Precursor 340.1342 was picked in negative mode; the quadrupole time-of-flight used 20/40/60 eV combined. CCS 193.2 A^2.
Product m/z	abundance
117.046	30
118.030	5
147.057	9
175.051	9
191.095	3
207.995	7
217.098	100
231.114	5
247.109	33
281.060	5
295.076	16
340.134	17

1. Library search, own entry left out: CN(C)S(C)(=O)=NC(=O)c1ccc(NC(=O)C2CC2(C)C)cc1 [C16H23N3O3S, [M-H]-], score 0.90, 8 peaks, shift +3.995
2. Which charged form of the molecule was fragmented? [M-H]-
3. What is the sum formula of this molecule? C15H23N3O4S
4. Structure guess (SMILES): CC(C)OCC(=O)Nc1ccc(C(=O)N=S(C)(=O)N(C)C)cc1
5. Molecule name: N-[(dimethylamino)(methyl)oxo-lambda6-sulfanylidene]-4-[2-(propan-2-yloxy)acetamido]benzamide
